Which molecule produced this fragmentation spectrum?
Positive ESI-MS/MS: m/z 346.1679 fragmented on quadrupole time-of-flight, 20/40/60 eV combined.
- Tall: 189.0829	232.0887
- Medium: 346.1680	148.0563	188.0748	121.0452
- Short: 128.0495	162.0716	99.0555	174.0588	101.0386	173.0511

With [M+H]+ as the ion type, we get M = 346.1679 - 1.0073 = 345.1606.
A 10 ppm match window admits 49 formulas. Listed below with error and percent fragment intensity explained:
C18H24N3O2P 0.0 ppm, 88%
C11H28ClN5O3S +1.4 ppm, 87%
C17H20FN5O2 +1.5 ppm, 100%
C10H28N5O4PS +1.9 ppm, 94%
C12H23N7O3S +6.7 ppm, 95%
Final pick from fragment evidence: C17H20FN5O2, at +1.5 ppm, RDBE 10.
Fragment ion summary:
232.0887 C12H11FN3O+, loss of C5H10N2O
189.0829 C11H10FN2+, loss of C6H11N3O2
188.0748 C11H9FN2+, loss of C6H12N3O2
Record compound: N-[(3-fluorophenyl)(1-methyl-1H-imidazol-2-yl)methyl]-5-oxo-1,4-diazepane-1-carboxamide [C17H20FN5O2] Cn1ccnc1C(NC(=O)N1CCNC(=O)CC1)c1cccc(F)c1
